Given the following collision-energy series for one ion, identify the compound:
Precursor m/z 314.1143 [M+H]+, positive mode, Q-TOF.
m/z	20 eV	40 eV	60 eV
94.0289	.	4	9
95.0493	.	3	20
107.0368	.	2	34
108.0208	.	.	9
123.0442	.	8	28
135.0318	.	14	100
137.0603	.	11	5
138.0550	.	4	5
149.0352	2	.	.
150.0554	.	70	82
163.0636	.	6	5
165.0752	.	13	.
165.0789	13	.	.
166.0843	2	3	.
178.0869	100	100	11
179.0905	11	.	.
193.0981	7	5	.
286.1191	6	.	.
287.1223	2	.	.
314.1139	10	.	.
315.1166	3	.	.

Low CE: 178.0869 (C10H12NO2+) most intense. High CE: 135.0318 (C7H5NO2+) most intense.
Q: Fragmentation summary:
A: 178.0869 C10H12NO2+; 165.0789 C9H11NO2+; 150.0554 C8H8NO2+; 137.0603 C8H9O2+; 135.0318 C7H5NO2+; 123.0442 C7H7O2+; 107.0368 C6H5NO+; 95.0493 C6H7O+
Q: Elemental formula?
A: C16H15N3O4
Q: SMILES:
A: COc1ccc2c(c1)N(Cc1nc(-c3ccco3)no1)CCO2
